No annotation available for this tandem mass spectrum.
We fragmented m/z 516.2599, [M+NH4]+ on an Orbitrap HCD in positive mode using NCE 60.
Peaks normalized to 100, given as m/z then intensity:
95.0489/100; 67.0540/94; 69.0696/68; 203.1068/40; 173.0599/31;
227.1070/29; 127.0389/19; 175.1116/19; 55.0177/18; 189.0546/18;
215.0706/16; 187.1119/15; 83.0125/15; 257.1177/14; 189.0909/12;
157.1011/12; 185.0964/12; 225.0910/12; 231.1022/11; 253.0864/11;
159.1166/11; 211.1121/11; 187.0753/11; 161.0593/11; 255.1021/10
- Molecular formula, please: C28H34O8
- NP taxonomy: Polyketides / Aromatic polyketides
- Propose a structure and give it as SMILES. C(C=CC)CC(=O)C1C(C2(C)OC(=O)C(C)=C2O)C2C(=C(O)C=CC=CC)C(=O)C1(C)C(=O)C2(C)O
- What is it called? Dihydrotrichotetronine
